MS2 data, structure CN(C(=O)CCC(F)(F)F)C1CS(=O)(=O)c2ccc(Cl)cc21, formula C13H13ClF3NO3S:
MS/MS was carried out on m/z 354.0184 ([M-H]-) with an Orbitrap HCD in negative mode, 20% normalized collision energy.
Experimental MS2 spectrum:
[
1) m/z 354.0170 i 14
2) m/z 270.0496 i 15
3) m/z 252.0389 i 100
4) m/z 250.0435 i 31
5) m/z 230.0368 i 40
6) m/z 230.0042 i 44
7) m/z 192.0217 i 9
8) m/z 166.0433 i 7
9) m/z 123.0059 i 8
]
